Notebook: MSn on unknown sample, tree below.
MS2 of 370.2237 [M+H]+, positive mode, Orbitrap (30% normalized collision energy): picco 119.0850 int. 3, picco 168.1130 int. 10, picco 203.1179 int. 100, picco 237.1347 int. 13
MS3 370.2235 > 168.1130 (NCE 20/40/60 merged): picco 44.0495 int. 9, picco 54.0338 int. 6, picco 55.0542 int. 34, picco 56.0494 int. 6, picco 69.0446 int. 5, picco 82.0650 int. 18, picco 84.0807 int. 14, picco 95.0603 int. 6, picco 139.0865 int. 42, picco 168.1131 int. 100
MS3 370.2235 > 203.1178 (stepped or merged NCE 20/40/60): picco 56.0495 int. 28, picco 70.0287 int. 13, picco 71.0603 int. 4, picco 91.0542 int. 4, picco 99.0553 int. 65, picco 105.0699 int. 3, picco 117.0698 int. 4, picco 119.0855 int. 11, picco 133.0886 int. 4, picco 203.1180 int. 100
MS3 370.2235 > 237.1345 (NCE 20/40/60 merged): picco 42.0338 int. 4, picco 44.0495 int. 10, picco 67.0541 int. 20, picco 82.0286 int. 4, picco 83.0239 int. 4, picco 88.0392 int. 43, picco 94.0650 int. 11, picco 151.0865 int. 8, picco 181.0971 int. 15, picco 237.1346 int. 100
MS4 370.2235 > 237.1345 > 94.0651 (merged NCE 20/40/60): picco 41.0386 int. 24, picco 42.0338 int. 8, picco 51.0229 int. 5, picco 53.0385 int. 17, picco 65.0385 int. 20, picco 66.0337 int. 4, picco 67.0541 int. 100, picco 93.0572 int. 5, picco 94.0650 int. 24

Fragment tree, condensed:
C20H28N5O2+ -(C12H14N2O)-> C8H14N3O+
C20H28N5O2+ -(C8H13N3O)-> C12H15N2O+
C20H28N5O2+ -(C9H11N)-> C11H17N4O2+ -(C5H9N3O2)-> C6H8N+
Candidate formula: C20H27N5O2
Annotation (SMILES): Cc1noc(C2CCCN(C(=O)NCCN3CCc4ccccc4C3)C2)n1
